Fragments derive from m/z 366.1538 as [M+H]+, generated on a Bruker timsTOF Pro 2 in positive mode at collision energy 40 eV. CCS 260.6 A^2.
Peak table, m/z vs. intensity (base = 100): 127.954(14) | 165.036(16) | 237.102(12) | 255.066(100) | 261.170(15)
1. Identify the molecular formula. C19H24FNO3S
2. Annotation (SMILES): COCc1c(C(=O)N(CC2CCC2)C(C)CO)sc2cccc(F)c12
